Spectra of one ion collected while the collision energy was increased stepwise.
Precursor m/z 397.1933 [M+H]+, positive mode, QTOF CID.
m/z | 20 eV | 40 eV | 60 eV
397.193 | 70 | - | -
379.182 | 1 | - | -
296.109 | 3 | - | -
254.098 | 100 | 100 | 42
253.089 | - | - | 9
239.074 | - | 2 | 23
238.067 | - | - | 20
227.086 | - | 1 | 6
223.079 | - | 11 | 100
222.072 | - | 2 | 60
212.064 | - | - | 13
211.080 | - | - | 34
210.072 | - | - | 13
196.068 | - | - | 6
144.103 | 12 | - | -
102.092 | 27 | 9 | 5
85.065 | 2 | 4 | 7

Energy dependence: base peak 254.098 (C16H13FNO+) at low CE -> 223.079 (C15H10FN+) at high CE.
1. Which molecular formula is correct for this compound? C23H25FN2O3
2. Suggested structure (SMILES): COc1ccc(-c2[nH]c3ccc(F)cc3c2CCC(=O)NCC2CCCO2)cc1
